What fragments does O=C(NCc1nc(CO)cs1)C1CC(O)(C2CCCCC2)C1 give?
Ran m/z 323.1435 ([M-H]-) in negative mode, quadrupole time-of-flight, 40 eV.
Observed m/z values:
114.002  100, 95.992  84, 113.017  38
83.992  22, 125.097  12, 178.123  7
111.986  5, 143.053  4, 179.107  4
151.112  4, 161.072  3, 99.986  2
197.040  2
